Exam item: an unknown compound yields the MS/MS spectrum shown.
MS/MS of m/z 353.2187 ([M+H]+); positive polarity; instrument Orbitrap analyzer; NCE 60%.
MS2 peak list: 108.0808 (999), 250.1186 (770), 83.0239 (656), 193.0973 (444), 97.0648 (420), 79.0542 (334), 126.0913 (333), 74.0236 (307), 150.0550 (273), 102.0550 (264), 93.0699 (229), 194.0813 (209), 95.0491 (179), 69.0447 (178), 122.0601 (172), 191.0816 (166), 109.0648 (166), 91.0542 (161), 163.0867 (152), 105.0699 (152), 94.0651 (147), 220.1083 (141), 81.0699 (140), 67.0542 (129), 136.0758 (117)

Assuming [M+H]+, what neutral mass results? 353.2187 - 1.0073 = 352.2114 Da.
5 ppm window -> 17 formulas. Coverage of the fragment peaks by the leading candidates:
C10H28N10O2S -0.9 ppm, 62%
C17H28N4O4 +1.0 ppm, 100%
C15H30F2N4OS +1.7 ppm, 68%
C11H29N8O3P +4.0 ppm, 73%
In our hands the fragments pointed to C17H28N4O4: +1.0 ppm, RDBE 6.
The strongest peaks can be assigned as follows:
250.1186 C12H16N3O3+, loss of C5H13NO
193.0973 C10H13N2O2+, loss of C7H16N2O2
126.0913 C7H12NO+, loss of C10H17N3O3
108.0808 C7H10N+, loss of C10H19N3O4
97.0648 C6H9O+, loss of C11H20N4O3
83.0239 C3H3N2O+, loss of C14H26N2O3
79.0542 C6H7+, loss of C11H22N4O4
The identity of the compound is CCOCCCNC(=O)N1CC(c2nc(C)no2)C2(CCOCC2)C1, formula C17H28N4O4.
